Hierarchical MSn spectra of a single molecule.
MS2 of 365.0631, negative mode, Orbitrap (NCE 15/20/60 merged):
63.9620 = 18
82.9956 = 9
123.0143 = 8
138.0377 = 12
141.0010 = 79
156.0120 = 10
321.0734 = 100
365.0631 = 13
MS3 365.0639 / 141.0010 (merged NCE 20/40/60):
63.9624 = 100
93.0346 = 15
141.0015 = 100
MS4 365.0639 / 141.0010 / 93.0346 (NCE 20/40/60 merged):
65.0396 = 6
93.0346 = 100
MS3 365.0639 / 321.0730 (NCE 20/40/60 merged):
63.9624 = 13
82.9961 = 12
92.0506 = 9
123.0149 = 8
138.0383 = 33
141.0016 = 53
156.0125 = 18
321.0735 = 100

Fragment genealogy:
C16H17N2O4S2-, minus C10H12N2O2S gives C6H5O2S-, minus OS gives C6H5O-
C16H17N2O4S2-, minus CO2 gives C15H17N2O2S2-
Name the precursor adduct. [M-H]-
Formula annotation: C16H18N2O4S2
What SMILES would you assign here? c1ccccc1S(=O)(=O)N1CCN(Cc2ccsc2C(=O)O)CC1
What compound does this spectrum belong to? 3-{[4-(benzenesulfonyl)piperazin-1-yl]methyl}thiophene-2-carboxylic acid
